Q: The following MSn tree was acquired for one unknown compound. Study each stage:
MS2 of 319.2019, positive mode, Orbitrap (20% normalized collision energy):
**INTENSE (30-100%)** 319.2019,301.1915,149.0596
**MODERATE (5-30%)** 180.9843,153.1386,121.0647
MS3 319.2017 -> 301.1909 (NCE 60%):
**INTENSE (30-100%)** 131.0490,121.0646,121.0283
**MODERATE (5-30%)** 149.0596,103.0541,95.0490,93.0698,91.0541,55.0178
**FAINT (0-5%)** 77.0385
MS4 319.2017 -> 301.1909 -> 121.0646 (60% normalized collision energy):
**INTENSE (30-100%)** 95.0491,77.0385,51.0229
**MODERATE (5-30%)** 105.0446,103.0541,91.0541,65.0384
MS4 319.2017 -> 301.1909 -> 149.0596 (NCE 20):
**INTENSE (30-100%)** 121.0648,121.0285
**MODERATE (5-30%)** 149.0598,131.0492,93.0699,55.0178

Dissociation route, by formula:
C18H27N2O3+ -(H2O)-> C18H25N2O2+ -(C10H16N2O)-> C8H9O+
C18H27N2O3+ -(H2O)-> C18H25N2O2+ -(C9H16N2)-> C9H9O2+
adduct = [M+H]+
formula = C18H26N2O3
smiles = CCOc1ccccc1C(=O)N1CCN(CC(O)C2CC2)CC1
